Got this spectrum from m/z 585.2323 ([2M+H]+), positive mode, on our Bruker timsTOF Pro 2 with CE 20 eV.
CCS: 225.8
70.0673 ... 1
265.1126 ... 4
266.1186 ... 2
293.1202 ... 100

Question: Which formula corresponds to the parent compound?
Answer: C14H14F2N4O
Question: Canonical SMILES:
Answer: O=C1CCCCN1Cc1cn(-c2cccc(F)c2F)nn1
